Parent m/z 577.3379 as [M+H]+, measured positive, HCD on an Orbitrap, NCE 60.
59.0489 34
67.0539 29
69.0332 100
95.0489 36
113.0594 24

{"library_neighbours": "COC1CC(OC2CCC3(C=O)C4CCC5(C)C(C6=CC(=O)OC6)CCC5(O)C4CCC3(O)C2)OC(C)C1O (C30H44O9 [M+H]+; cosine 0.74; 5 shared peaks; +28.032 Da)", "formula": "C32H48O9", "precursor_ion": "C32H49O9+", "class": "Steroid lactones", "np_class": "Terpenoids / Steroids", "name": "Oleandrin", "smiles": "COC1CC(OC2CCC3(C)C(CCC4C3CCC3(C)C(C5=CC(=O)OC5)C(OC(C)=O)CC43O)C2)OC(C)C1O"}
